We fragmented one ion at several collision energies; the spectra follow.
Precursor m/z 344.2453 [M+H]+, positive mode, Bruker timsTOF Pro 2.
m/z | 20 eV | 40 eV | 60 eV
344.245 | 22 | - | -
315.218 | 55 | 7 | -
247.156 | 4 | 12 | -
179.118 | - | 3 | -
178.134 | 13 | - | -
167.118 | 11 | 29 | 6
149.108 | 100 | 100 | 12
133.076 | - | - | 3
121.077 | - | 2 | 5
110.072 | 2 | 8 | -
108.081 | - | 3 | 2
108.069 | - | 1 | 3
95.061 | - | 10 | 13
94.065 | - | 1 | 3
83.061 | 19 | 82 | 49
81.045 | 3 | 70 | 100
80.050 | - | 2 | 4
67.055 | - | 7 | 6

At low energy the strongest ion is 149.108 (C9H13N2+), but at high energy 81.045 (C4H5N2+) outgrows it.
What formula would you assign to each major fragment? 315.218 C18H27N4O+, 178.134 C10H16N3+, 167.118 C9H15N2O+, 149.108 C9H13N2+, 95.061 C5H7N2+, 83.061 C4H7N2+, 81.045 C4H5N2+. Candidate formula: C19H29N5O. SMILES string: Cn1nccc1C1OCCCC1CNCc1ccnn1C1CCCC1.
